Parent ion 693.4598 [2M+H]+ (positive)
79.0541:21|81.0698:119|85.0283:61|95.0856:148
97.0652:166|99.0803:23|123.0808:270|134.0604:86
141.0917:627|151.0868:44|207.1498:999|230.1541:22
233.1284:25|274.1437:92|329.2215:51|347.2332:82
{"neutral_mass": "346.2256", "formula": "C20H30N2O3", "fragments": "207.1498 C12H19N2O+; 141.0917 C8H13O2+; 123.0808 C8H11O+; 97.0652 C6H9O+; 95.0856 C7H11+", "smiles": "CCC(C)NC(=O)c1ccc(NC(=O)CCC2CCCCO2)c(C)c1", "instrument": "Bruker timsTOF Pro 2", "collision_energy": "60 eV", "ccs": "274.4"}
